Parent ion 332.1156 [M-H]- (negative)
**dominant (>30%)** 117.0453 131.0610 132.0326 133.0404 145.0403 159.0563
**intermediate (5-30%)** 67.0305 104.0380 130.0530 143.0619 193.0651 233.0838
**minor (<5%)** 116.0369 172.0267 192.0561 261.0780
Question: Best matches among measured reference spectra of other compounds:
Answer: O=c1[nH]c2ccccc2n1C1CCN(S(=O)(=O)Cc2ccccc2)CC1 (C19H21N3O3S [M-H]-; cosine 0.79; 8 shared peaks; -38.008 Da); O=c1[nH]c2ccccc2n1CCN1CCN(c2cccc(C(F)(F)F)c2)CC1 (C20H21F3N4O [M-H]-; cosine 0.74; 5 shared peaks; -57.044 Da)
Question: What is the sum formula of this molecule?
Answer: C18H15N5O2
Question: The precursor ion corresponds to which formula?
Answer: C18H14N5O2-
Question: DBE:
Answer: 14
Question: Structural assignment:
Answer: CC1C(=O)Nc2ccccc2N1C(=O)c1cc(-n2cccn2)ccn1
Question: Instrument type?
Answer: Bruker timsTOF Pro 2
Question: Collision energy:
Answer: 60 eV
Question: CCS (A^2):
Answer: 177.4
